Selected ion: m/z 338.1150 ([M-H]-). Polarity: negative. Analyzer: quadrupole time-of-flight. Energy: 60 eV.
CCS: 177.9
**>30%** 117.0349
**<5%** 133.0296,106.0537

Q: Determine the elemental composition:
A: C18H17N3O4
Q: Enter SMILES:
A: O=C(O)c1cn[nH]c1C1CCCCN1C(=O)c1coc2ccccc12
